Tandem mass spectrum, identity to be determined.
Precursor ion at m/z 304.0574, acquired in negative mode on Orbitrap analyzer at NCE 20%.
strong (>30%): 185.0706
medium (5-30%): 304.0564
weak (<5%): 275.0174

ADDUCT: [M-H]-
NEUTRAL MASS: 305.0657
PRECURSOR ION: C14H14N3OS2-
FORMULA: C14H15N3OS2
RDBE: 9
GROUPS: amide; thioether; benzene ring
SMILES: CCSc1nnc(NC(=O)C2CC2c2ccccc2)s1
NAME: N-[5-(ethylsulfanyl)-1,3,4-thiadiazol-2-yl]-2-phenylcyclopropanecarboxamide
